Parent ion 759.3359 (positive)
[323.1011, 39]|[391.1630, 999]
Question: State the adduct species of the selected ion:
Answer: [2M+Na]+
Question: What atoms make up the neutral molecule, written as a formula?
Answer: C21H24N2O4
Question: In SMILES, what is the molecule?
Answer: O=C(Nc1ccccc1OC1CCCC1)C1CC(=O)N(Cc2ccco2)C1
Question: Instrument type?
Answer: Bruker timsTOF Pro 2
Question: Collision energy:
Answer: 60 eV
Question: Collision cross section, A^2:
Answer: 266.8
